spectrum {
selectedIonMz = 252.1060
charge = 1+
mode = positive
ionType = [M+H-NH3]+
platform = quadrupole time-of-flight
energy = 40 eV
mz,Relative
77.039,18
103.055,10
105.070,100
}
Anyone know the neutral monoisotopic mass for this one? 268.1245. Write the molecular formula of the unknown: C13H20N2O2S. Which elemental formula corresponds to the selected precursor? C13H18NO2S+. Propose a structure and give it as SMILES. Cc1ccc(S(=O)(=O)N2CCCC2CN)c(C)c1. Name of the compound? 1-[1-(2,4-dimethylbenzenesulfonyl)pyrrolidin-2-yl]methanamine.
